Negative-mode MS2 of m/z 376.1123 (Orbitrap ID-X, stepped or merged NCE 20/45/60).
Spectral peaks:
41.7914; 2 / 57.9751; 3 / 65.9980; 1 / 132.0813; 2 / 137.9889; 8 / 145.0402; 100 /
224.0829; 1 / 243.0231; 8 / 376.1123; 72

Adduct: [M-H]-
Neutral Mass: 377.1198
Precursor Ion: C21H18N3O2S-
Fragments: 243.0231 C12H7N2O2S-; 137.9889 C5H2N2OS-
Formula: C21H19N3O2S
Rdbe: 14
Groups: amide; benzene ring; thiazole
Smiles: O=C(Nc1nc(CC(=O)N2CCCc3ccccc32)cs1)c1ccccc1
